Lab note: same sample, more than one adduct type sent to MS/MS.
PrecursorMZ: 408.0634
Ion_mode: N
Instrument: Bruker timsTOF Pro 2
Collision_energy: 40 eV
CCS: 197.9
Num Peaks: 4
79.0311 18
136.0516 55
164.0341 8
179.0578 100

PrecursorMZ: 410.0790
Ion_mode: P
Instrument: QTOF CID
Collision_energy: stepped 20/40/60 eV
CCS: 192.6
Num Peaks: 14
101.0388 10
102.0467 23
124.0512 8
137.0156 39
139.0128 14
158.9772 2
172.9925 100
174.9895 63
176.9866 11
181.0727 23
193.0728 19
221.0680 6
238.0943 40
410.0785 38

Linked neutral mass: 409.0707 from 408.0634 as [M-H]-, 409.0717 from 410.0790 as [M+H]+
{"formula": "C17H17Cl2N5O3", "fragments": "from the [M+H]+ precursor, 238.0943 C9H12N5O3+; 181.0727 C7H9N4O2+; 172.9925 C8H7Cl2+; 137.0156 C8H6Cl+; 102.0467 C8H6+", "smiles": "CC(NC(=O)Cn1cnc2c1c(=O)n(C)c(=O)n2C)c1ccc(Cl)cc1Cl"}
